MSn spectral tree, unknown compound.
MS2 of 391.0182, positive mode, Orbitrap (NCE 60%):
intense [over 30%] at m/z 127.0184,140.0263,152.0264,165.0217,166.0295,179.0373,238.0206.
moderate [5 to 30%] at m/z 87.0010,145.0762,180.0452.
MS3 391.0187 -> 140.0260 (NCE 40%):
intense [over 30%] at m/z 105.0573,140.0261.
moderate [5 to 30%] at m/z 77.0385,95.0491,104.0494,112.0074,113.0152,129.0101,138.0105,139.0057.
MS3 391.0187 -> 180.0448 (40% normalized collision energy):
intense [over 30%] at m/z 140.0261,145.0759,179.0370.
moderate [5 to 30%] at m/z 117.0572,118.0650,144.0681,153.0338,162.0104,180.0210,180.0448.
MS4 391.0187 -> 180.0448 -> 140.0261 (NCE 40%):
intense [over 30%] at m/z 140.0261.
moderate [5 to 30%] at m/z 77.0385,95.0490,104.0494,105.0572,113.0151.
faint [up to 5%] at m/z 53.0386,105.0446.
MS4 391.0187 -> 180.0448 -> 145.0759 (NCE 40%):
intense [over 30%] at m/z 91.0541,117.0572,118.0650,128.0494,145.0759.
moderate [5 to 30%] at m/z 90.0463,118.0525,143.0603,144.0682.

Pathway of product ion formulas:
C17H13Cl2N4OS+ -(C10H6ClN3OS)-> C7H7ClN+
Ion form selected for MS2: [M+H]+. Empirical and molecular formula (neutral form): C17H12Cl2N4OS. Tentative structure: C1C(=O)N(c2ccc(Cl)cc2)C=C2N1NC(=S)N2c1ccc(Cl)cc1.
